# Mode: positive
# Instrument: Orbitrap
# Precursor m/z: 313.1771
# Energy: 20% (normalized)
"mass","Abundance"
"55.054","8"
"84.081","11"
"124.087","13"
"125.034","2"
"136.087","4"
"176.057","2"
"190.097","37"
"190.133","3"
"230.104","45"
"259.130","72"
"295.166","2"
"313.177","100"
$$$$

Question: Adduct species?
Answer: [M+H]+
Question: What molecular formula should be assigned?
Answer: C16H20N6O
Question: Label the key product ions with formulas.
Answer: 259.130 C12H15N6O+, 190.097 C10H12N3O+, 124.087 C6H10N3+, 84.081 C5H10N+, 55.054 C4H7+
Question: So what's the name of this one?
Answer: 2-{2-[4-(CYCLOPROPYLMETHYL)-4H-1,2,4-TRIAZOL-3-YL]PIPERIDINE-1-CARBONYL}PYRAZINE
Question: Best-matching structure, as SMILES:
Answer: C1(c2nncn2CC2CC2)CCCCN1C(=O)c1cnccn1
